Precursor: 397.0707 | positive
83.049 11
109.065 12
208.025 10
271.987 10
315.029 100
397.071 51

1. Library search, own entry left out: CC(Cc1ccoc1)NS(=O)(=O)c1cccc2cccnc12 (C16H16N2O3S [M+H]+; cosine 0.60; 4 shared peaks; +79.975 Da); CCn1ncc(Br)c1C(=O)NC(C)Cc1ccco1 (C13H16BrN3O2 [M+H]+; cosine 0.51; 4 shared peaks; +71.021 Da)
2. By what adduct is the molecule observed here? [M+H]+
3. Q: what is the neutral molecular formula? C17H20N2O3S3
4. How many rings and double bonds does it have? 9
5. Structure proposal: c1c(-c2nc(C)c(C)s2)sc(C)c1S(=O)(=O)NC(C)Cc1ccco1
6. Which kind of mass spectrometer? Orbitrap ID-X
7. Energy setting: NCE 20%
